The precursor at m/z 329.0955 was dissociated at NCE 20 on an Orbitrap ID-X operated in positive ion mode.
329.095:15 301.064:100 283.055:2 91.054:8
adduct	[M+H]+
formula	C17H16N2O3S
precursor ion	C17H17N2O3S+
fragments	301.064 C15H13N2O3S+; 91.054 C7H7+
smiles	CCOC(=O)c1sc(C)c2c(=O)n(Cc3ccccc3)cnc12
